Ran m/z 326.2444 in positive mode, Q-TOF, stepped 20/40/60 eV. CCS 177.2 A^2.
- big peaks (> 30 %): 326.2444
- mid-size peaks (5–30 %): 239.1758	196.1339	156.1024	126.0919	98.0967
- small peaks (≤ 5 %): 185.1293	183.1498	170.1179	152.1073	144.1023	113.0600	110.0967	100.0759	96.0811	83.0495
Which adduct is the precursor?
[M+H]+
Chemical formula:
C17H31N3O3
2D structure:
CNCC1CCCN(C(=O)C2CCC(CN3CCOCC3)O2)C1
